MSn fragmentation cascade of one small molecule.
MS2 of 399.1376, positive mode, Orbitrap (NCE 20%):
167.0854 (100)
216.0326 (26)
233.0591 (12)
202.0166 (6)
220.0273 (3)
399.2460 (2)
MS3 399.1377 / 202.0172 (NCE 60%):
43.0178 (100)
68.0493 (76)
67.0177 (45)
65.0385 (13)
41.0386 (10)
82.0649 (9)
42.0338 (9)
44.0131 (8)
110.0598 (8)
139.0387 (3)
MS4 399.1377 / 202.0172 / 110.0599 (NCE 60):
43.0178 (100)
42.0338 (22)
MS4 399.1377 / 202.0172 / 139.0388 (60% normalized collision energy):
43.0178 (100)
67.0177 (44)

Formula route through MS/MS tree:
C21H23N2O4S+, minus C14H15N gives C7H8NO4S+
Which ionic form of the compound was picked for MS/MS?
[M+H]+
Composition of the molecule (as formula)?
C21H22N2O4S
Structural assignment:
Cc1oc(C)c(S(N)(=O)=O)c1C(=O)N(C)Cc1ccccc1-c1ccccc1
